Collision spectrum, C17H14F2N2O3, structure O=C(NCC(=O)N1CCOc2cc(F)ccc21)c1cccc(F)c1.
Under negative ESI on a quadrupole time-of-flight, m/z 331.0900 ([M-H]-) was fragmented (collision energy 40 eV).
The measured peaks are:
S above 30% of base peak: 152.0517 [C8H7FNO-] | M 5-30%: 178.0310 [C9H5FNO2-] 150.0369 136.0199 [C7H3FNO-] 134.0416 [C8H5FN-] 126.0366 [C6H5FNO-] 111.0266
Collision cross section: 173.0
